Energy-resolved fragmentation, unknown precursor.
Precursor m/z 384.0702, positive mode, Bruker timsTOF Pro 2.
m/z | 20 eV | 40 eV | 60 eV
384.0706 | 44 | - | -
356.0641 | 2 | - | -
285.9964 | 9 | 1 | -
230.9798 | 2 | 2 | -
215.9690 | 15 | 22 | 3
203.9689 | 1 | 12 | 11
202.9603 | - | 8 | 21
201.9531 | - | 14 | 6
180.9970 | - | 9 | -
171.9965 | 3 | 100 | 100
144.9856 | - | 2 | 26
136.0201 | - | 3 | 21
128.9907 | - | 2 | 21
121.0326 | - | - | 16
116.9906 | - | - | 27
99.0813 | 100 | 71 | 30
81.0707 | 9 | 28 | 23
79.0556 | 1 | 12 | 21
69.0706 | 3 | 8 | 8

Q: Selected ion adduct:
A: [M+H]+
Q: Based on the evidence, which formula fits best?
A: C15H15ClFN5O2S
Q: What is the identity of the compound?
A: 7-chloro-5-fluoro-2-[({1-[(oxan-4-yl)methyl]-1H-1,2,3,4-tetrazol-5-yl}methyl)sulfanyl]-1,3-benzoxazole
Q: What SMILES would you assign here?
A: Fc1cc(Cl)c2oc(SCc3nnnn3CC3CCOCC3)nc2c1
